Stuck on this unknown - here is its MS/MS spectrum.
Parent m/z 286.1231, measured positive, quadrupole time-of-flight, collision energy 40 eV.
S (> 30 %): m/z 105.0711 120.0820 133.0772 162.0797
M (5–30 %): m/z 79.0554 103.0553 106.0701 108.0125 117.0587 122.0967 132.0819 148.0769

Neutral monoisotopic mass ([M+H]+): 286.1231 - 1.0073 = 285.1158 Da
Tolerance 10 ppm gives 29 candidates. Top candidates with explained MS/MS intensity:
C12H17ClFN5 +0.6 ppm, 97%
C7H14F3N7O2 -1.0 ppm, 97%
C12H19N3O3S +3.9 ppm, 100%
C10H16FN7S -4.8 ppm, 100%
C7H17F2N7OS -8.8 ppm, 100%
Both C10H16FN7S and C12H19N3O3S rationalize the MS/MS pattern to the same extent, and the correct formula is C12H19N3O3S (+3.9 ppm, RDBE 5).
Top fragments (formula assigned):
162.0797 C9H10N2O+, loss of C3H10NO2S
148.0769 C9H10NO+, loss of C3H10N2O2S
133.0772 C8H9N2+, loss of C4H11NO3S
120.0820 C8H10N+, loss of C4H10N2O3S
105.0711 C8H9+, loss of C4H11N3O3S
Fragments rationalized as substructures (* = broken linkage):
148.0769 *C(=O)Nc1c(C)cccc1C
120.0820 *Nc1c(C)cccc1C
105.0711 *c1c(C)cccc1C
Solution: N-(2,6-dimethylphenyl)-2-[(dimethylsulfamoyl)amino]acetamide (C12H19N3O3S), SMILES Cc1cccc(C)c1NC(=O)CNS(=O)(=O)N(C)C.
